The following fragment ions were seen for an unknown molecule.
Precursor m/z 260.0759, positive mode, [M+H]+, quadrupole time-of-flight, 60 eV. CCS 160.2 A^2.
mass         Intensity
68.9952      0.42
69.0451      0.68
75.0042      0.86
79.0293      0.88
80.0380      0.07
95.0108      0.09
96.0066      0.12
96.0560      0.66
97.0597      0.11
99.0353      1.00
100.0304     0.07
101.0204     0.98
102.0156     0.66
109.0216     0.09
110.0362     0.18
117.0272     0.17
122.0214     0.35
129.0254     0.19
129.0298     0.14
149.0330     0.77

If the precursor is [M+H]+, then M = 260.0759 - 1.0073 = 259.0686 Da.
Mass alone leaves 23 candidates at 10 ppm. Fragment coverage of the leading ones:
C9H8F3N5O +2.0 ppm, 97%
C6H9F4N5O2 -2.4 ppm, 86%
C7H13F3N3O2P -4.3 ppm, 86%
Note: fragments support C9H8F3N5O best. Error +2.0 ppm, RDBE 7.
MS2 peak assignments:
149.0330 C5H4F3N2+, loss of C4H5N3O
129.0254 C5H3F2N2+, loss of C4H6FN3O
110.0362 C4H4N3O+, loss of C5H5F3N2
99.0353 C4H4FN2+, loss of C5H5F2N3O
96.0560 C4H6N3+, loss of C5H3F3N2O
79.0293 C4H3N2+, loss of C5H6F3N3O
69.0451 C3H5N2+, loss of C6H4F3N3O
68.9952 CF3+, loss of C8H9N5O
Substructures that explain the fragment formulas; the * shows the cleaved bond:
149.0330 *Cn1ccc(C(F)(F)F)n1
110.0362 *C(=O)Nc1cn[nH]c1
79.0293 *Cn1ccc(*)n1
69.0451 *c1cn[nH]c1
Verdict: O=C(Cn1ccc(C(F)(F)F)n1)Nc1cn[nH]c1 (formula C9H8F3N5O).
